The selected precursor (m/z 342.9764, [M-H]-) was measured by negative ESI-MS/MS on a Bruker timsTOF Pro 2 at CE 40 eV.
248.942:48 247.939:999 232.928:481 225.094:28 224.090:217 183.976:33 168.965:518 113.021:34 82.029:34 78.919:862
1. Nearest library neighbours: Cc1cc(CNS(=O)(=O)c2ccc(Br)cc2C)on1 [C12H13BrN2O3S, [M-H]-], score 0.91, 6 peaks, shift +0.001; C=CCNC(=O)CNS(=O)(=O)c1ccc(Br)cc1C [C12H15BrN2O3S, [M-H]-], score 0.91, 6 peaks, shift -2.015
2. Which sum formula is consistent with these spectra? C12H13BrN2O3S
3. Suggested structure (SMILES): C#CCNC(=O)CNS(=O)(=O)c1ccc(Br)cc1C
4. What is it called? 2-(4-bromo-2-methylbenzenesulfonamido)-N-(prop-2-yn-1-yl)acetamide
